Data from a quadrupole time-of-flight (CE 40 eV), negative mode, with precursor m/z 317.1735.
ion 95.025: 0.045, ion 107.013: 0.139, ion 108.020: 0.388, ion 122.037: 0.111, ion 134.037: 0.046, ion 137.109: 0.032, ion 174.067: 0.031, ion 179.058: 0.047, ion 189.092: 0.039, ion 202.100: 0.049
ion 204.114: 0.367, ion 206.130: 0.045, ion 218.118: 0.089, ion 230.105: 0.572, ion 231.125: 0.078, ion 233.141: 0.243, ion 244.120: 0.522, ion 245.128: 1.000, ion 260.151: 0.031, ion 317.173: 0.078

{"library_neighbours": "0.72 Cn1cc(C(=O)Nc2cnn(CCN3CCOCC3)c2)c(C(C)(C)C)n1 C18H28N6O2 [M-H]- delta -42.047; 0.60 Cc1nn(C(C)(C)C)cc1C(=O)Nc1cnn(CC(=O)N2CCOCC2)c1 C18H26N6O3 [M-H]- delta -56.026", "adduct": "[M-H]-", "candidate_formulas": "C15H22N6O2 (+1.1 ppm), C10H25F3N6S (-1.8 ppm), C14H26F4O3 (-3.2 ppm), C17H28F2OS (-6.7 ppm), C16H31O2PS (+8.0 ppm); 24 CHNOPSFCl formulas within 10 ppm", "formula": "C15H22N6O2", "fragments": "244.120 C12H14N5O-; 231.125 C12H15N4O-; 230.105 C11H12N5O-; 122.037 C5H4N3O-; 108.020 C4H2N3O-", "rdbe": "8", "smiles": "CNC(=O)Cn1cc(NC(=O)c2cn(C)nc2C(C)(C)C)cn1", "name": "3-tert-butyl-1-methyl-N-{1-[(methylcarbamoyl)methyl]-1H-pyrazol-4-yl}-1H-pyrazole-4-carboxamide"}
